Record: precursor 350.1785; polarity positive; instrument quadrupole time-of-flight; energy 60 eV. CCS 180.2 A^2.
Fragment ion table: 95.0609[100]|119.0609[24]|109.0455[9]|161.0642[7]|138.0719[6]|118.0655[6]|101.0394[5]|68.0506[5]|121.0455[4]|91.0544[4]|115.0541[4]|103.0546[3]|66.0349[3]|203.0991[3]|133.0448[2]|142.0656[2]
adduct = [M+H]+
formula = C20H20FN5
smiles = Cc1n[nH]cc1CNC(Cn1cnc2ccccc21)c1ccc(F)cc1
